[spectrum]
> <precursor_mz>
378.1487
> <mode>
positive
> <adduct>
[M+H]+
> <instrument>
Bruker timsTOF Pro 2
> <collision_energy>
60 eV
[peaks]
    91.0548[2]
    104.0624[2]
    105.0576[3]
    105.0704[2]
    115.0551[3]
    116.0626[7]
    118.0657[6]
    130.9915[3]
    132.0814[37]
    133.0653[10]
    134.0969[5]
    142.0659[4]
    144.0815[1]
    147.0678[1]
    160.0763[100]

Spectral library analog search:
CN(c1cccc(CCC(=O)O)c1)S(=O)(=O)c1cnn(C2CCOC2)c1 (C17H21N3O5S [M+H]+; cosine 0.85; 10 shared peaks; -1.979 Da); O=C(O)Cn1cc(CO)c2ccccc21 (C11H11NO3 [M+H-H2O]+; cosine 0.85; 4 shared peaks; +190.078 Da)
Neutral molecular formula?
C18H23N3O4S
Label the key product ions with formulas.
160.0763 C10H10NO+; 142.0659 C10H8N+; 134.0969 C9H12N+; 133.0653 C9H9O+; 132.0814 C9H10N+; 118.0657 C8H8N+; 116.0626 C9H8+; 115.0551 C9H7+
What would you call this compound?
3-[3-(N-methyl-1-cyclopentyl-1H-pyrazole-4-sulfonamido)phenyl]propanoic acid
Identify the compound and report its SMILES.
OC(=O)CCc1cccc(N(C)S(=O)(=O)c2cnn(C3CCCC3)c2)c1
